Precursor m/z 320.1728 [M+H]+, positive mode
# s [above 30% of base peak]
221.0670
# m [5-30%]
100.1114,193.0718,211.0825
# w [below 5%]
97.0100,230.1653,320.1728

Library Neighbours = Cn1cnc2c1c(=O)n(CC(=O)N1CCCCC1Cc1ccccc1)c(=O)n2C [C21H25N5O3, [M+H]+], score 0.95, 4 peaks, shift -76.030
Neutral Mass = 319.1644
Formula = C15H21N5O3
Fragments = 221.0670 C9H9N4O3+; 193.0718 C8H9N4O2+
Smiles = CC1CCN(C(=O)Cn2cnc3c(cnn3CCO)c2=O)CC1
Instrument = Orbitrap ID-X
Collision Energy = NCE 30%
